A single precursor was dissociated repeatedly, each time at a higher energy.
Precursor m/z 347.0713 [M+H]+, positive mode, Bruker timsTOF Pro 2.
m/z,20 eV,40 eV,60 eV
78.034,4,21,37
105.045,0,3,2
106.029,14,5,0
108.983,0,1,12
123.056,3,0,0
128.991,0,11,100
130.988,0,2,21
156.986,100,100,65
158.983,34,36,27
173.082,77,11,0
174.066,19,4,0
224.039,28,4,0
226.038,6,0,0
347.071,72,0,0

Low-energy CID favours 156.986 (C7H3ClFO+), whereas high-energy CID favours 128.991 (C6H3ClF+).
fragments	224.039 C10H8ClFN3+; 174.066 C9H8N3O+; 173.082 C9H9N4+; 156.986 C7H3ClFO+; 128.991 C6H3ClF+; 108.983 C6H2Cl+; 78.034 C5H4N+
formula	C16H12ClFN4O2
smiles	O=C(NCCc1noc(-c2ccccn2)n1)c1cc(Cl)ccc1F
